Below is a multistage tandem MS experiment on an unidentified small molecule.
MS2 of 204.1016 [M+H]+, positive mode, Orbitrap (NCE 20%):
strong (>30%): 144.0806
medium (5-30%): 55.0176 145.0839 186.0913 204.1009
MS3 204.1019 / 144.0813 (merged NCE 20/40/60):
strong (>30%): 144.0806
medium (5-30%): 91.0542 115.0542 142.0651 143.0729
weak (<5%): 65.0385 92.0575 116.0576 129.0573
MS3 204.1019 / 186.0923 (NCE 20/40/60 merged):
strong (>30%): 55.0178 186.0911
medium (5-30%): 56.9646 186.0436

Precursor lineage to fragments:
C12H14NO2+, minus C2H4O2 gives C10H10N+
C12H14NO2+, minus H2O gives C12H12NO+
Formula: C12H13NO2
Smiles: c1cc(C)cc2[nH]cc(CCC(=O)O)c12
